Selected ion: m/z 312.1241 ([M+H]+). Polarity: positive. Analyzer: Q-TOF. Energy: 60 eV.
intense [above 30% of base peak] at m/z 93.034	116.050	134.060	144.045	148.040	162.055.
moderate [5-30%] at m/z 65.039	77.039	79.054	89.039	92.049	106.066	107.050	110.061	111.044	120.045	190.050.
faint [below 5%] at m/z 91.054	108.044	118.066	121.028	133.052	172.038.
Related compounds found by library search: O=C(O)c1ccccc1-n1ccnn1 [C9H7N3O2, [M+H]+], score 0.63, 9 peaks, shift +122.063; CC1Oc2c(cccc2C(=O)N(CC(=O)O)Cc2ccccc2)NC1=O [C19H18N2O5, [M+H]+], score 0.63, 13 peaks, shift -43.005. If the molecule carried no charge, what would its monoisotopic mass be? 311.1158. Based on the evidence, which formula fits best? C18H17NO4. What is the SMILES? C1(=O)C2C3C=CC(C3)C2C(=O)N1c1cccc(OC(=O)CC)c1.
